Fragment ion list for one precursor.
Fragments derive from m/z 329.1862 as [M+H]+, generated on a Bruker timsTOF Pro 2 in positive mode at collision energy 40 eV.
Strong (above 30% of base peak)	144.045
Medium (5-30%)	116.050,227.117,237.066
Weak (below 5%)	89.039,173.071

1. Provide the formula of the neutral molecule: C19H24N2O3
2. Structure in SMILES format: Cc1cc(C#N)ccc1C(=O)N1CCC(OCC2CCCO2)CC1
